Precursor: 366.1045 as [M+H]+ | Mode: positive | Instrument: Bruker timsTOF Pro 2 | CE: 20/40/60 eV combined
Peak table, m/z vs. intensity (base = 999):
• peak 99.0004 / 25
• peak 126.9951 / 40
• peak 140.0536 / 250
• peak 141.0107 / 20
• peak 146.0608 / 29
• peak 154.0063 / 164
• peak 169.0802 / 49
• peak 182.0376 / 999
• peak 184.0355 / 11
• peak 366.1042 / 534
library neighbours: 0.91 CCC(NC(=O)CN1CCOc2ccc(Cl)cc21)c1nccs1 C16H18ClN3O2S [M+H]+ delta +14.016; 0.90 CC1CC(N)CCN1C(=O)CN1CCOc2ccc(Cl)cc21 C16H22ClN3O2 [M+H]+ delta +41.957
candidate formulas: C14H23NO6S2 (+1.5 ppm), C17H20ClN3O2S (+2.0 ppm), C13H18F2N3O5P (+5.5 ppm), C14H16ClN7O3 (-8.5 ppm); 115 CHNOPSFCl formulas within 10 ppm
formula: C17H20ClN3O2S
rdbe: 9
smiles: Cc1cnc(C(C)CNC(=O)CN2CCOc3ccc(Cl)cc32)s1
